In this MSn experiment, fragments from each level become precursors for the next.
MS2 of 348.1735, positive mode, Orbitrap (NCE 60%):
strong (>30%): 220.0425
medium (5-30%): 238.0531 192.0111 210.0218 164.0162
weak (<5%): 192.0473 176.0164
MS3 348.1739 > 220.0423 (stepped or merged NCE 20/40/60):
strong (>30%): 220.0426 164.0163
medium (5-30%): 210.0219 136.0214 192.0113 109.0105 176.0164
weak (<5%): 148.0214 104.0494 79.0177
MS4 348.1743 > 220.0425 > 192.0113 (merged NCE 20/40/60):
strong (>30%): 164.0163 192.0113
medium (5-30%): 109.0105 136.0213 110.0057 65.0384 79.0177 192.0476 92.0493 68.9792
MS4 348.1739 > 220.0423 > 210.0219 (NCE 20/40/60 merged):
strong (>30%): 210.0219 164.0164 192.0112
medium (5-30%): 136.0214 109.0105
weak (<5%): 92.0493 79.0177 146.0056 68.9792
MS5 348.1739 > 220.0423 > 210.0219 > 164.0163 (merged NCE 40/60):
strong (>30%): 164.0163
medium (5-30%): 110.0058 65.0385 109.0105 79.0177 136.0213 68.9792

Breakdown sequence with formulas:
C18H26N3O2S+ -(C7H16N2)-> C11H10NO2S+ -(C2H4)-> C9H6NO2S+
What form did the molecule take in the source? [M+H]+
Composition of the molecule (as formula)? C18H25N3O2S
Structure, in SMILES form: CCn1ccc2sc(C)c(C(=O)N3CCN(C(C)C)CC3)c2c1=O
What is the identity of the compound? 5-ETHYL-2-METHYL-3-[4-(PROPAN-2-YL)PIPERAZINE-1-CARBONYL]-4H,5H-THIENO[3,2-C]PYRIDIN-4-ONE
